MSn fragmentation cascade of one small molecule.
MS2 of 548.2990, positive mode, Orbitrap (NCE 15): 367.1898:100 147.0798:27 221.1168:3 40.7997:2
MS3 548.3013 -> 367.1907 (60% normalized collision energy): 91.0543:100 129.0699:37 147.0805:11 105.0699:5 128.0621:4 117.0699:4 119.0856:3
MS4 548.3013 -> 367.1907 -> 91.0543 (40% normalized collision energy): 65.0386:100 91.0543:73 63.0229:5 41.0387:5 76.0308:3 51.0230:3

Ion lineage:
C33H42NO6+ -(C10H15NO2)-> C23H27O4+ -(C16H20O4)-> C7H7+
Q: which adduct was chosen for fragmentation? [M+NH4]+
Identify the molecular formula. C33H38O6
Class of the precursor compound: Glycerolipids / Triradylcglycerols
Structure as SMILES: O=C(CCCc1ccccc1)OCC(COC(=O)CCCc1ccccc1)OC(=O)CCCc1ccccc1
Putative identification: Glycerol phenylbutyrate
